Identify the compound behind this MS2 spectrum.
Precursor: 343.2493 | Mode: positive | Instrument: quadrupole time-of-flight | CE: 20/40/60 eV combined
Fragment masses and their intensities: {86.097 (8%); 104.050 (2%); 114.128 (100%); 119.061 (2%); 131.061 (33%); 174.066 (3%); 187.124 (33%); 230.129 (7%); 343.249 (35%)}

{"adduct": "[M+H]+", "neutral_mass": "342.2420", "precursor_ion": "C20H31N4O+", "fragments": "230.129 C13H16N3O+; 174.066 C9H8N3O+; 114.128 C7H16N+; 86.097 C5H12N+", "formula": "C20H30N4O", "rdbe": "8", "groups": "tertiary amine; aniline nitrogen; benzene ring; piperidine", "smiles": "c1(C(CC)N(CC)CC)nc(-c2ccc(N3CCCCC3)cc2)no1", "name": "diethyl(1-{3-[4-(piperidin-1-yl)phenyl]-1,2,4-oxadiazol-5-yl}propyl)amine"}
